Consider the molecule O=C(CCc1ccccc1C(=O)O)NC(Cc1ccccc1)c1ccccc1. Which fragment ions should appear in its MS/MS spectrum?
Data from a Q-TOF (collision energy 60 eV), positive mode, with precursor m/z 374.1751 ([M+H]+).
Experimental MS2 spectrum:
strong (>30%): 103.055 [C8H7+] 165.071 166.078
medium (5-30%): 77.039 [C6H5+] 130.066 [C9H8N+] 131.050 [C9H7O+] 141.071 148.077 [C9H10NO+] 153.071 159.045 [C10H7O2+] 178.079 [C14H10+] 179.086 [C14H11+] 181.102 [C14H13+]
weak (<5%): 115.055 [C9H7+] 152.063
Collision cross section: 190.4
